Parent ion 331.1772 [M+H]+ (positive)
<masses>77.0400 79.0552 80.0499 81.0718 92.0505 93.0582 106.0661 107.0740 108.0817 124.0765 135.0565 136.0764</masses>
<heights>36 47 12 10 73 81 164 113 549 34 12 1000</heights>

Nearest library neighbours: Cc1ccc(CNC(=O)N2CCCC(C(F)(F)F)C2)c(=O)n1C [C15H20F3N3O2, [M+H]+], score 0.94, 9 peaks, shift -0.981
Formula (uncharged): C17H22N4O3
Annotate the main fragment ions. 136.0764 C8H10NO+, 108.0817 C7H10N+, 107.0740 C7H9N+, 106.0661 C7H8N+, 93.0582 C6H7N+
Anyone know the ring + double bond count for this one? 9
Suggested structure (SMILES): c12[nH]nc(C(=O)NCc3ccc(C)n(C)c3=O)c1CC(C)OC2C
Which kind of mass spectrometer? Bruker timsTOF Pro 2
Which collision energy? 60 eV
Collision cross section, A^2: 183.4
